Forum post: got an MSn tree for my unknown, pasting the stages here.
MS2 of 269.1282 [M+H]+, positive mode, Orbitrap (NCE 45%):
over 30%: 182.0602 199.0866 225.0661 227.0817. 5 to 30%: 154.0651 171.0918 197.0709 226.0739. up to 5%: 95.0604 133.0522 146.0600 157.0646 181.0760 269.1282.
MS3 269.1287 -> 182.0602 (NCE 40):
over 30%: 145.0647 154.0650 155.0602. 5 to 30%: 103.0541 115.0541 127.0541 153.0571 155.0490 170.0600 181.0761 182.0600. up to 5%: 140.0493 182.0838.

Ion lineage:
C16H17N2O2+ -(C4H9NO)-> C12H8NO+
Formula: C16H16N2O2
Smiles: c12ncc(-c3ccccc3OC(C)C)cc1CC(=O)N2
